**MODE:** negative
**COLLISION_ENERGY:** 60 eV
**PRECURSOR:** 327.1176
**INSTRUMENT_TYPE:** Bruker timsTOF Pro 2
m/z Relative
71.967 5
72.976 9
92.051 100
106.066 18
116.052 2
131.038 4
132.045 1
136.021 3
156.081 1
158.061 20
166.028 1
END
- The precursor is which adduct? [M-H]-
- What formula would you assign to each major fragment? 106.066 C7H8N-; 92.051 C6H6N-; 72.976 C2HOS-; 71.967 C2OS-
- Any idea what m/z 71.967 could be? C2OS-
- Mass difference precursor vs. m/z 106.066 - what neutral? C11H11NO2S
- Neutral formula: C18H20N2O2S
- Enter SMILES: C(=O)(CSC(C)C(=O)Nc1ccccc1C)Nc1ccccc1
